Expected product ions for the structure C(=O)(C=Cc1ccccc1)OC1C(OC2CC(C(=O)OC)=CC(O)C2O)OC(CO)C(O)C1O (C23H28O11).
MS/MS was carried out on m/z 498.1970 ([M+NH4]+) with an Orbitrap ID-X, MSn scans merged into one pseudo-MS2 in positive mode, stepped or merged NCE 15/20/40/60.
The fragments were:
51.023,8 [C4H3+]  61.028,3 [C2H5O2+]  69.033,4 [C4H5O+]  77.039,27 [C6H5+]
95.049,11 [C6H7O+]  103.054,62 [C8H7+]  127.039,4 [C6H7O3+]  131.049,100 [C9H7O+]
149.060,2 [C9H9O2+]  275.092,3 [C15H15O5+]  293.102,56 [C15H17O6+]
